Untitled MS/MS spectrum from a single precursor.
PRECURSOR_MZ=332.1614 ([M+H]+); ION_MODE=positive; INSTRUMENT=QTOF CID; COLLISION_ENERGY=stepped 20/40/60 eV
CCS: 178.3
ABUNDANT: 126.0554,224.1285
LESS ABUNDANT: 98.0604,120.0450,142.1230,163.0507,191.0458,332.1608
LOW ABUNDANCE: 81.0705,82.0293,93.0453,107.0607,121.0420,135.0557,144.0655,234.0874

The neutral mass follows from [M+H]+ as 332.1614 - 1.0073 = 331.1541 Da.
There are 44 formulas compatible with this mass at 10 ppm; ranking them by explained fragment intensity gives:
C17H21N3O4 +2.8 ppm, 98%
C11H22N7O3P +5.9 ppm, 95%
C10H18FN9O3 +7.4 ppm, 93%
C12H22ClN7O2 +5.4 ppm, 90%
On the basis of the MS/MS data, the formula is C17H21N3O4 (+2.8 ppm; 9 rings and double bonds).
Proposed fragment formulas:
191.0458 C9H7N2O3+, loss of C8H15NO
163.0507 C8H7N2O2+, loss of C9H15NO2
142.1230 C8H16NO+, loss of C9H6N2O3
126.0554 C6H8NO2+, loss of C11H14N2O2
121.0420 C6H5N2O+, loss of C11H17NO3
120.0450 C7H6NO+, loss of C10H16N2O3
98.0604 C5H8NO+, loss of C12H14N2O3
Bond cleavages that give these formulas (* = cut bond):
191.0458 *C(=O)CCc1nc(-c2ccco2)no1
163.0507 *CCc1nc(-c2ccco2)no1
142.1230 *N1CCOC2CCCCC21
Answer: C17H21N3O4, O=C(CCc1nc(-c2ccco2)no1)N1CCOC2CCCCC21
